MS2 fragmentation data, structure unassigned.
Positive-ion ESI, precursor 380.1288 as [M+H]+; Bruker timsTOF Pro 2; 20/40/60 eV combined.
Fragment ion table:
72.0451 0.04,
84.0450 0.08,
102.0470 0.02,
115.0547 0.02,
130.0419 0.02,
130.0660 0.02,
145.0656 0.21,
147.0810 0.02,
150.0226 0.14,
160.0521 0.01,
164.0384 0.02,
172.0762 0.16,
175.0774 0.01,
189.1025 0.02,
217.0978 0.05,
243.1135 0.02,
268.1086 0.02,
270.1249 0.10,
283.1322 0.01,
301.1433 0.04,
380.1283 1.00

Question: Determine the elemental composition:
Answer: C17H21N3O5S
Question: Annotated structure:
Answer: COc1cccc(C2CC2c2nnc(C3CN(S(C)(=O)=O)CCO3)o2)c1
Question: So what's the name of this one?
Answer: 4-methanesulfonyl-2-{5-[2-(3-methoxyphenyl)cyclopropyl]-1,3,4-oxadiazol-2-yl}morpholine
